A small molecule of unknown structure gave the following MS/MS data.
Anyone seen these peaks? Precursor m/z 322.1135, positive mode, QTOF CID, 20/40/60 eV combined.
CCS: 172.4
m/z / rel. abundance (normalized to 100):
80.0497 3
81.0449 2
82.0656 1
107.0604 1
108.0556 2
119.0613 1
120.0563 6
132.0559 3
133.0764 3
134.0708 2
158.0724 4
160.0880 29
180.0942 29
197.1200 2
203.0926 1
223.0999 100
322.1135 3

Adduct [M+H]+ -> M = 322.1135 - 1.0073 = 321.1062 Da
formula_candidates=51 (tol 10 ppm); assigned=C14H16FN5OS; error=+0.8 ppm; rdbe=9
Assign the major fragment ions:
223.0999 C10H12FN4O+, loss of C4H5NS
180.0942 C9H11FN3+, loss of C5H6N2OS
160.0880 C6H11FN3O+, loss of C8H6N2S
158.0724 C6H9FN3O+, loss of C8H8N2S
132.0559 C7H6N3+, loss of C7H11FN2OS
Substructure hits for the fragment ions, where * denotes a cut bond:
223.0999 *C(=O)NCC1CC(F)CN1c1cccnn1
180.0942 *CC1CC(F)CN1c1cccnn1
160.0880 *NC(=O)NCC1CC(F)CN1*
158.0724 *NC(=O)NCC1CC(F)CN1*
Conclusion: 3-{[(2S,4S)-4-fluoro-1-(pyridazin-3-yl)pyrrolidin-2-yl]methyl}-1-(thiophen-3-yl)urea, C14H16FN5OS, O=C(NCC1CC(F)CN1c1cccnn1)Nc1ccsc1.
